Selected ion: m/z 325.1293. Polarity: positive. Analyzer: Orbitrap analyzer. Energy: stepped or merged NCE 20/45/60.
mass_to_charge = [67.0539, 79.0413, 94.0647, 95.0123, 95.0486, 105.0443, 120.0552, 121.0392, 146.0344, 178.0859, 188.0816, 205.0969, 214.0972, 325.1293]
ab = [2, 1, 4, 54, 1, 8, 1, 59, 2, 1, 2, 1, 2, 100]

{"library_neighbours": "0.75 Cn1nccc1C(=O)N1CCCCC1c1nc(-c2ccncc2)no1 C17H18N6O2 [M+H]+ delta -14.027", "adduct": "[M+H]+", "neutral_mass": "324.1222", "candidate_formulas": "C9H17F5N4O3 (-0.2 ppm), C17H16N4O3 (-0.7 ppm), C17H24O2S2 (+0.8 ppm), C11H17N8O2P (+2.5 ppm), C10H13FN10O2 (+4.1 ppm); 26 CHNOPSFCl formulas within 5 ppm", "formula": "C17H16N4O3", "groups": "amide, pyridine, piperidine, furan", "smiles": "O=C(c1ccco1)N1CCCC(c2nc(-c3ccncc3)no2)C1"}
